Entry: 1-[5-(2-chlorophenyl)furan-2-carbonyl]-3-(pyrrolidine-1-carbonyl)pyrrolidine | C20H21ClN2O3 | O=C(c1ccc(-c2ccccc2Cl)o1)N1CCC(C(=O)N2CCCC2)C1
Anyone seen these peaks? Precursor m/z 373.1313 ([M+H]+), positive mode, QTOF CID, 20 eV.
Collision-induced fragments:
high: 373.133 [C20H22ClN2O3+]; 195.113 [C10H15N2O2+] | mid: 98.061 [C5H8NO+]; 84.081 [C5H10N+] | low: 205.007 [C11H6ClO2+]
CCS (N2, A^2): 189.9
